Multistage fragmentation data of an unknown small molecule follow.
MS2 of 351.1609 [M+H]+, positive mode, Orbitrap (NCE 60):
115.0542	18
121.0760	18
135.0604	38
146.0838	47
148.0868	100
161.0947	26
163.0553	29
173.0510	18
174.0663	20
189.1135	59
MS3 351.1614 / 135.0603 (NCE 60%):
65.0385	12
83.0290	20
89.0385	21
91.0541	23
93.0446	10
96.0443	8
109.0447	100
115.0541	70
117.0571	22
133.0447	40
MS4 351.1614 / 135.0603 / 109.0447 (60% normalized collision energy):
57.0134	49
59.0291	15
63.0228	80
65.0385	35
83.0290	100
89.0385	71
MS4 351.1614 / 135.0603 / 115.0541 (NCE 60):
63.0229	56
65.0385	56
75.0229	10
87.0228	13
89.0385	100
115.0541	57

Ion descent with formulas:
C20H20FN4O+, minus C11H12N4O gives C9H8F+, minus C2H2 gives C7H6F+
C20H20FN4O+, minus C11H12N4O gives C9H8F+, minus FH gives C9H7+
1. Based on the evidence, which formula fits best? C20H19FN4O
2. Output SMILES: Cc1cc(C)n(-c2ccc(NC(=O)C3CC3c3ccc(F)cc3)cn2)n1
